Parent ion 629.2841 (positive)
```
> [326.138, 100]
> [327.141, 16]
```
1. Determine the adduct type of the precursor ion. [2M+Na]+
2. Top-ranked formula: C17H21NO4
3. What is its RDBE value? 8
4. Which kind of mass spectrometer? Bruker timsTOF Pro 2
5. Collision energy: 60 eV
6. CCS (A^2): 250.8
